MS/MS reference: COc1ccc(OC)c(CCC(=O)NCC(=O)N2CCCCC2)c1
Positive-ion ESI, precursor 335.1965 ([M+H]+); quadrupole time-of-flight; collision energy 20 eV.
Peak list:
86.0966 100
143.1184 20
151.0759 17
165.0906 2
193.0867 44
222.1133 5
250.1075 33
317.1856 3
